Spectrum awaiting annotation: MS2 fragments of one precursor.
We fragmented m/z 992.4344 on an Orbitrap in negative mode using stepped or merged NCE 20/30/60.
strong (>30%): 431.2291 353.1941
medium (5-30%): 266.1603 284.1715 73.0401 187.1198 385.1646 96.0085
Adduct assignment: [M-H]-. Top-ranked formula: C43H67N11O12S2. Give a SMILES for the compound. CCOc1ccc(CC2NC(=O)CCSSCC(C(=O)N3CCCC3C(=O)NC(CCCN)C(=O)NCC(N)=O)NC(=O)C(CC(N)=O)NC(=O)C(C(C)O)NC(=O)C(C(C)CC)NC2=O)cc1. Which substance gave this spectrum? Atosiban.
